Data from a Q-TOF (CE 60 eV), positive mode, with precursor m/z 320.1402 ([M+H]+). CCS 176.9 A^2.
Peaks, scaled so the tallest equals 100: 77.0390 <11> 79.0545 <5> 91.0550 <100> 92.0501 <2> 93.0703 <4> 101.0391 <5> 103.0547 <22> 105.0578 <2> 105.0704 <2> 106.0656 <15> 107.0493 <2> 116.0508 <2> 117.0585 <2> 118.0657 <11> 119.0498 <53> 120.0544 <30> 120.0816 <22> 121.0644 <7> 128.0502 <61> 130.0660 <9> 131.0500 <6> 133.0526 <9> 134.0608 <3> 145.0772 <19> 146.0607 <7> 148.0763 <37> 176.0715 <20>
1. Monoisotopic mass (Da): 319.1321
2. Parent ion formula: C19H18N3O2+
3. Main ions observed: 148.0763 C9H10NO+; 128.0502 C9H6N+; 119.0498 C8H7O+; 103.0547 C8H7+; 91.0550 C7H7+
4. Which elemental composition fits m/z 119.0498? C8H7O+
5. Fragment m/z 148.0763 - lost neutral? C10H8N2O
6. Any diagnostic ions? 91.0550 = benzyl/tropylium, 77.0390 = phenyl
7. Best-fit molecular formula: C19H17N3O2
8. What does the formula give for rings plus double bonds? 13
9. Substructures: lactam, benzene ring, pyridine
10. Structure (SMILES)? c12ccc(C(C)Nc3ccc4ccccc4n3)cc1NC(=O)CO2
